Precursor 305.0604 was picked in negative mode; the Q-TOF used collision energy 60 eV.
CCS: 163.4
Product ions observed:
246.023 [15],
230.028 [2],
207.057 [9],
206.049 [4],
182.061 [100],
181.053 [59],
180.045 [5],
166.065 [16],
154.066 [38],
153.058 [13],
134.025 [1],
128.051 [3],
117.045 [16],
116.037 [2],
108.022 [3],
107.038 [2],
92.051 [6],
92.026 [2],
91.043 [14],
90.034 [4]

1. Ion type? [M-H]-
2. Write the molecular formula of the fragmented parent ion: C14H13N2O4S-
3. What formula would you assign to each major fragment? 246.023 C12H8NO3S-, 117.045 C7H5N2-, 91.043 C6H5N-
4. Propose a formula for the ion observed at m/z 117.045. C7H5N2-
5. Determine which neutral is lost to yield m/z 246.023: C2H5NO
6. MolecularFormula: C14H14N2O4S
7. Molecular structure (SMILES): COc1ccccc1S(=O)(=O)Nc1ccccc1C(N)=O
